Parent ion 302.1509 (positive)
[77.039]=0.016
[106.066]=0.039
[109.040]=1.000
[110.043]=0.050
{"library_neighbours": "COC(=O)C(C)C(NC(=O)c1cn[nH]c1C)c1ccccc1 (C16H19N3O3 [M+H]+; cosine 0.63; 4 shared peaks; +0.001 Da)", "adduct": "[M+H]+", "formula": "C16H19N3O3", "fragments": "109.040 C5H5N2O+, 106.066 C7H8N+", "smiles": "CCOC(=O)CCc1ccc(NC(=O)c2cc(C)n[nH]2)cc1", "name": "ethyl 3-[4-(3-methyl-1H-pyrazole-5-amido)phenyl]propanoate", "instrument": "Bruker timsTOF Pro 2", "collision_energy": "60 eV"}
